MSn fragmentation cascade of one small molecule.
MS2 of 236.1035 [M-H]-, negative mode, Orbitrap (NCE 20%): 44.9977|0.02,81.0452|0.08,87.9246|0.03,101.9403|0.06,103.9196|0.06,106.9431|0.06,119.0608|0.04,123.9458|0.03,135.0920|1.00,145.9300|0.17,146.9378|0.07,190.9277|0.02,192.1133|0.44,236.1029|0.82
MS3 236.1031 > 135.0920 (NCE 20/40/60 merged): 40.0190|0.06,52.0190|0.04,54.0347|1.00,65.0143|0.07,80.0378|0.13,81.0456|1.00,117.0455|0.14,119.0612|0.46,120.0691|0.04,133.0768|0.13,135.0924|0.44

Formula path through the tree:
C11H14N3O3- -(C3H3NO3)-> C8H11N2-
Question: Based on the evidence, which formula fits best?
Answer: C11H15N3O3
Question: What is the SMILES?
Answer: CN1C(=O)CCC(C(=O)O)C1c1ccnn1C
